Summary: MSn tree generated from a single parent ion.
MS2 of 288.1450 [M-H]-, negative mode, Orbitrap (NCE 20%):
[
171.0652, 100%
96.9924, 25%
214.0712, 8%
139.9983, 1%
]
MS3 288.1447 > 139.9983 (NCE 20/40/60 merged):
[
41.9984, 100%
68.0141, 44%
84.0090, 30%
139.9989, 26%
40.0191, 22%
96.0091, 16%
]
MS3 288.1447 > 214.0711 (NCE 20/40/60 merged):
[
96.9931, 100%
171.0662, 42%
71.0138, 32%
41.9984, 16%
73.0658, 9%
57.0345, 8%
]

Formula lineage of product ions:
C13H22NO6- -(C8H20O2)-> C5H2NO4-
C13H22NO6- -(C4H10O)-> C9H12NO5-
Question: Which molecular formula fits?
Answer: C13H23NO6
Question: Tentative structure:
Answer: CC(C)(C)OC(=O)CC(NC(=O)OC(C)(C)C)C(=O)O
Question: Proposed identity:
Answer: BOC-D-ASP(OTBU)-OH
